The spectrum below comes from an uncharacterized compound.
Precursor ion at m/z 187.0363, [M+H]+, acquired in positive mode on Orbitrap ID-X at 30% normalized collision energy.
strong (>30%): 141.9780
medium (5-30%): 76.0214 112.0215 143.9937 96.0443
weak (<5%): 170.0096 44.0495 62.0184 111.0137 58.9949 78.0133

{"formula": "C7H10N2S2", "smiles": "NCCSSc1ccccn1", "name": "2-(pyridin-2-yldisulfanyl)ethanamine"}
